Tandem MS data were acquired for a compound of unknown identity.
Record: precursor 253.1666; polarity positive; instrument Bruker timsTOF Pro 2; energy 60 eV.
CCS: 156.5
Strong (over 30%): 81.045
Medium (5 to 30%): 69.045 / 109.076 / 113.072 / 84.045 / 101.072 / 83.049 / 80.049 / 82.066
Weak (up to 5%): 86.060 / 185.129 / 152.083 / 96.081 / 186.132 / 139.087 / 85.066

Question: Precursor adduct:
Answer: [M+H]+
Question: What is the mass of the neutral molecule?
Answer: 252.1586
Question: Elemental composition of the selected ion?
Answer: C12H21N4O2+
Question: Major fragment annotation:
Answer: 113.072 C5H9N2O+; 109.076 C6H9N2+; 84.045 C4H6NO+; 81.045 C4H5N2+; 69.045 C3H5N2+
Question: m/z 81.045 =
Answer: C4H5N2+
Question: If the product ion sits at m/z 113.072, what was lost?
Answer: C7H12N2O
Question: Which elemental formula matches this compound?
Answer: C12H20N4O2
Question: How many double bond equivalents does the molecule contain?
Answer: 5
Question: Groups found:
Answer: urea; pyrazole
Question: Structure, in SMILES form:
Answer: N(C(=O)NCC1CCOC1)C(C)Cn1cccn1
Question: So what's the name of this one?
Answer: 1-[(oxolan-3-yl)methyl]-3-[1-(1H-pyrazol-1-yl)propan-2-yl]urea
